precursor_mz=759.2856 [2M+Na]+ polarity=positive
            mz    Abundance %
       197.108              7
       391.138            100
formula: C19H20N4O4
precursor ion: C38H40N8NaO8+
smiles: O=C1NC(=O)C(CCC(=O)OCc2nn(-c3ccccc3)c3c2CCC3)N1
name: {1-phenyl-1H,4H,5H,6H-cyclopenta[c]pyrazol-3-yl}methyl 3-(2,5-dioxoimidazolidin-4-yl)propanoate
instrument: Bruker timsTOF Pro 2
collision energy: 40 eV
ccs: 255.4
